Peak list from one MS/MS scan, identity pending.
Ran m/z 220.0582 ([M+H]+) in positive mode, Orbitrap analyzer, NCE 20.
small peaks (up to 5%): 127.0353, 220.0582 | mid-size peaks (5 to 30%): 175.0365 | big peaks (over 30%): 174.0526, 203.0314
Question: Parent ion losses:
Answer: H3N (ammonia) to 203.0314, CH2O2 (formic acid (or H2O + CO)) to 174.0526
Question: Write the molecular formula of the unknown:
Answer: C9H8F3NO2
Question: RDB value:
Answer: 5
Question: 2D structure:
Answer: NC(C(=O)O)c1ccc(C(F)(F)F)cc1
